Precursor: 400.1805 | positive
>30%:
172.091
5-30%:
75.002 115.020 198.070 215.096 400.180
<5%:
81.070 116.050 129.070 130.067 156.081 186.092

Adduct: [M+H]+
Candidate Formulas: C20H25N5O2S (+0.8 ppm), C17H26FN5O3S (-2.0 ppm), C18H32Cl2FNO3 (-2.8 ppm), C16H27F2NO8 (+6.9 ppm); 92 CHNOPSFCl formulas within 10 ppm
Formula: C20H25N5O2S
Fragments: 215.096 C8H15N4OS+, 198.070 C8H12N3OS+, 172.091 C7H14N3S+
Smiles: C1(NC(=O)Nc2nnc(CCC(C)C)s2)(c2ccc(C#N)cc2)CCOCC1
Instrument: Bruker timsTOF Pro 2
Collision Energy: 20/40/60 eV combined
Ccs: 207.0
